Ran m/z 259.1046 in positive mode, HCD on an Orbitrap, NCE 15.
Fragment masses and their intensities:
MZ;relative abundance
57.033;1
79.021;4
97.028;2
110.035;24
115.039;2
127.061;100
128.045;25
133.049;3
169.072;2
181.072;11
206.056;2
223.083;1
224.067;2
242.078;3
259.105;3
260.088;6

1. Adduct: [M+H]+
2. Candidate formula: C9H14N4O5
3. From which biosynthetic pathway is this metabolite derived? Carbohydrates / Nucleosides
4. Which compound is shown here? Acadesine
5. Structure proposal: OC1C(O)C(CO)OC1n1cnc(C(N)=O)c1N
6. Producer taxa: Neurospora crassa
